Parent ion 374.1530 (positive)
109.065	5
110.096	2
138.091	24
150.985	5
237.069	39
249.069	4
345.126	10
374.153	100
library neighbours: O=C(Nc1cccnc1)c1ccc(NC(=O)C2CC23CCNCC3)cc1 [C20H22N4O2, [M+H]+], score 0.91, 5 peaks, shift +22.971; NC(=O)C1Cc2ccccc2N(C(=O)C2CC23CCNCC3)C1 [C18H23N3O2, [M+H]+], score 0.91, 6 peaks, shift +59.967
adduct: [M+H]+
formula: C19H23N3O3S
fragments: 345.126 C18H21N2O3S+, 249.069 C12H13N2O2S+, 237.069 C11H13N2O2S+, 150.985 C7H3O2S+, 138.091 C8H12NO+, 109.065 C7H9O+
smiles: N1CCC2(CC1)CC2C(=O)N1CCN(C(=O)c2cc3occc3s2)CC1
instrument: Orbitrap ID-X
collision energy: 20% (normalized)
